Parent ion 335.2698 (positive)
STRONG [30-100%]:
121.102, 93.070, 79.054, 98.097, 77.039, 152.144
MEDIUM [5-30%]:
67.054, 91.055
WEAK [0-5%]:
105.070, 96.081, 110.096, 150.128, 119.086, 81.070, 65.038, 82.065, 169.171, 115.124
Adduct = [M+H]+
Formula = C20H34N2O2
Precursor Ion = C20H35N2O2+
Fragments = 152.144 C10H18N+; 121.102 C9H13+; 98.097 C6H12N+; 93.070 C7H9+; 91.055 C7H7+; 79.054 C6H7+; 77.039 C6H5+; 67.054 C5H7+
Smiles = O=C(NCC1CCN(CC2CC2)CC1)C1CC2CC(O)CC(C2)C1
Name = N-{[1-(cyclopropylmethyl)piperidin-4-yl]methyl}-7-hydroxybicyclo[3.3.1]nonane-3-carboxamide
Instrument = Bruker timsTOF Pro 2
Collision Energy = 60 eV
Ccs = 187.6
